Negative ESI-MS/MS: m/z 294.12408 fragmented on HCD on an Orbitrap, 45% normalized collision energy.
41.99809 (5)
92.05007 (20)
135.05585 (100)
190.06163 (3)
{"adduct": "[M-H]-", "formula": "C17H17N3O2", "smiles": "NC(=O)c1ccc(NC(=O)C2Cc3ccccc3CN2)cc1"}
